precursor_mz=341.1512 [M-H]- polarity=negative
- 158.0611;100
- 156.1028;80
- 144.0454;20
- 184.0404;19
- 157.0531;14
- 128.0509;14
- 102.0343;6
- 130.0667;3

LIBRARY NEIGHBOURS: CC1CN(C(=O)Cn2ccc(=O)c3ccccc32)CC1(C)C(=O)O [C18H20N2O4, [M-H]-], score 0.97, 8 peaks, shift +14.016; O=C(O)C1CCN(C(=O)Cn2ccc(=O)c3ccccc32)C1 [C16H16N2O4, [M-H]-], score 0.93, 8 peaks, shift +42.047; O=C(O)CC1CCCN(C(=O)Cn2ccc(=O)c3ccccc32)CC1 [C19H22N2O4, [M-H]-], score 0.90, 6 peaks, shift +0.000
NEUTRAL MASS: 342.1580
FORMULA: C19H22N2O4
SMILES: CC(C)C1(C(=O)O)CCN(C(=O)Cn2ccc(=O)c3ccccc32)C1
INSTRUMENT: Bruker timsTOF Pro 2
COLLISION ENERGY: 40 eV
CCS: 182.7
